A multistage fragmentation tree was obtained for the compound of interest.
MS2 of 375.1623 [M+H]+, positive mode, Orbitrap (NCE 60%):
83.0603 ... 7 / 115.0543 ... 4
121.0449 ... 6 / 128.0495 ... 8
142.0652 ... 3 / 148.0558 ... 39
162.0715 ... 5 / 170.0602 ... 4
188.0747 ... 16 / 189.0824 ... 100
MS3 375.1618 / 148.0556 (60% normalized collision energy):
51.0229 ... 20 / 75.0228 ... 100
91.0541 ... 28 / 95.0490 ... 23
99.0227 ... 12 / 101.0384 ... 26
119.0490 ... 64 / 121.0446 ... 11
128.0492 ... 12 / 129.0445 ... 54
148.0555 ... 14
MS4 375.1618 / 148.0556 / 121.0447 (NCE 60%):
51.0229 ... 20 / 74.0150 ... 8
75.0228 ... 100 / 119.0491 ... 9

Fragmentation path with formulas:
C22H20FN4O+, minus C13H13N3O gives C9H7FN+, minus CHN gives C8H6F+
Formula	C22H19FN4O
Smiles	c1cnc(C(NC(=O)C2CC2c2ccc(C#N)cc2)c2ccccc2F)n1C
